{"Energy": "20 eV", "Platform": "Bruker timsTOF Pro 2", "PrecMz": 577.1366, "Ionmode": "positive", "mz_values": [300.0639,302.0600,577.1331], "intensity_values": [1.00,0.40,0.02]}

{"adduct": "[2M+Na]+", "formula": "C12H12ClN5O", "precursor_ion": "C24H24Cl2N10NaO2+", "rdbe": "9"}
